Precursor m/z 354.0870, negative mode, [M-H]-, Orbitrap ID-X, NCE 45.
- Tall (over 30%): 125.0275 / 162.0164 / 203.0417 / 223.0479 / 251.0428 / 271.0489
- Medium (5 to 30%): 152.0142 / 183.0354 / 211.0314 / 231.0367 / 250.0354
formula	C16H13F4N3O2
fragments	271.0489 C15H6F3N2-, 250.0354 C12H5F3N2O-, 223.0479 C11H6F3N2-, 211.0314 C12H4FN2O-
smiles	NC1(C(=O)Nc2ccc(Oc3ccc(C(F)(F)F)cn3)c(F)c2)CC1
